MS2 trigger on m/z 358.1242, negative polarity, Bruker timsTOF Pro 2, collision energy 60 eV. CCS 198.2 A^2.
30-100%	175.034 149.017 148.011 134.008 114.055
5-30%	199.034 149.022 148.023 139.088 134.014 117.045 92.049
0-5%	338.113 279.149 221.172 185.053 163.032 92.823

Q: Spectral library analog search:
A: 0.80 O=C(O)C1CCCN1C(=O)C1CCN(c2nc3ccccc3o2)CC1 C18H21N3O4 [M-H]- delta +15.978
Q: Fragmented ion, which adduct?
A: [M-H]-
Q: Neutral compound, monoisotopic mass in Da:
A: 359.1304
Q: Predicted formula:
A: C18H21N3O3S
Q: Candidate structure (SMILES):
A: O=C(O)C1CCCN1C(=O)C1CCN(c2nc3ccccc3s2)CC1
